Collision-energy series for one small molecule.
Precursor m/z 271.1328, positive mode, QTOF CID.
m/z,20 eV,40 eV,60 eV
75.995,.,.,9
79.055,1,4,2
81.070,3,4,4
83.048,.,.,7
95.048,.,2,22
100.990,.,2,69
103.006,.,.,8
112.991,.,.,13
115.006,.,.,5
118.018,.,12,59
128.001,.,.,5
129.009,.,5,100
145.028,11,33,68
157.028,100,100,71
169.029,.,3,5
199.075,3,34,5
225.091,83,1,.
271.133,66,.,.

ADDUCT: [M+H]+
FRAGMENTS: 225.091 C10H14ClN4+; 199.075 C8H12ClN4+; 157.028 C5H6ClN4+; 145.028 C4H6ClN4+; 112.991 C4H2ClN2+; 95.048 C6H7O+
FORMULA: C12H19ClN4O
SMILES: CCOC1CC(CCNc2ncnc(N)c2Cl)C1
NAME: 5-chloro-N4-[2-(3-ethoxycyclobutyl)ethyl]pyrimidine-4,6-diamine
